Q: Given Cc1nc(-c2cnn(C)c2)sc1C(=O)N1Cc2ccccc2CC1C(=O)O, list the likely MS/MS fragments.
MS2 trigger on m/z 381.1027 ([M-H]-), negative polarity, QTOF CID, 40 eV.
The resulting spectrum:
(70.9968,0.55) (106.0413,0.05) (130.0657,0.08) [C9H8N-] (140.0282,0.10) (156.0455,0.06) [C10H6NO-] (158.0610,0.33) [C10H8NO-] (178.0443,0.30) [C8H8N3S-] (196.0768,0.31) (202.0688,0.05) (215.0409,0.09) [C10H7N4S-] (229.0562,0.04) [C11H9N4S-] (230.0654,1.00) (337.1130,0.02) [C18H17N4OS-]
CCS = 200.0
